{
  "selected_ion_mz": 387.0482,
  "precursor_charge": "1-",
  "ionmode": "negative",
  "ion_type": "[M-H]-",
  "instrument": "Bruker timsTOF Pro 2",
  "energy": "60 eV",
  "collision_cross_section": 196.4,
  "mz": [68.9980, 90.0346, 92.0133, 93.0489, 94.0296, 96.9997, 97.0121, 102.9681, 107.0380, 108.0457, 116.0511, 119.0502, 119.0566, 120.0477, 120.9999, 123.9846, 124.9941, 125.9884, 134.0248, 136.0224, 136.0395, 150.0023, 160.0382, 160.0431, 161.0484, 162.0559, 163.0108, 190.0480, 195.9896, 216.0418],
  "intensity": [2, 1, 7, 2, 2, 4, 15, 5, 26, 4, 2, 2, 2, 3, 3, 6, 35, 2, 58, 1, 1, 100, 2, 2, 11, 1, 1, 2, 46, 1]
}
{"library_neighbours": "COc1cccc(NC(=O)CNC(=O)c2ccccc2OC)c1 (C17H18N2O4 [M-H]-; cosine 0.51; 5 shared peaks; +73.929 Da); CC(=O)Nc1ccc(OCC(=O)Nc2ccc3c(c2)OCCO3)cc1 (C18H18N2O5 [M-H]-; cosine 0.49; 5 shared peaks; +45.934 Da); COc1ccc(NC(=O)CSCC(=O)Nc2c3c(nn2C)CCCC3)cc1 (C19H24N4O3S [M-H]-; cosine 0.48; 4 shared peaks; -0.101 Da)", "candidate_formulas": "C10H18ClFN6O3S2 (+0.1 ppm), C18H16N2O4S2 (+0.8 ppm), C17H11F2N4O3P (+4.6 ppm), C10H14F6N2O5S (+7.0 ppm), C15H17F5O2S2 (-9.1 ppm); 219 CHNOPSFCl formulas within 10 ppm", "formula": "C18H16N2O4S2", "fragments": "195.9896 C8H6NOS2-; 150.0023 C7H4NOS-; 134.0248 C7H4NO2-", "rdbe": "12", "smiles": "c1sc(-c2ccco2)nc1CSCCC(=O)Nc1ccc2c(c1)OCO2"}
